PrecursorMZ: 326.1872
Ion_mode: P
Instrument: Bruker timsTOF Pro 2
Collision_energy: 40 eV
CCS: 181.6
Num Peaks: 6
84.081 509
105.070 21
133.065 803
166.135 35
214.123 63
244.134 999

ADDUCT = [M+H]+
FORMULA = C19H23N3O2
SMILES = Cc1cnn(CC2CCCN2C(=O)Cc2ccc3c(c2)CCO3)c1
